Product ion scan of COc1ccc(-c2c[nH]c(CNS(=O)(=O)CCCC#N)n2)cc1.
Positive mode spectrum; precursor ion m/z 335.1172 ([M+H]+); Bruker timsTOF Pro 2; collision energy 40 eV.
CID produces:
strong (>30%): 187.088 [C11H11N2O+]
medium (5-30%): 172.064 [C10H8N2O+] 133.065
weak (<5%): 160.076 147.069 144.069 [C9H8N2+] 132.045
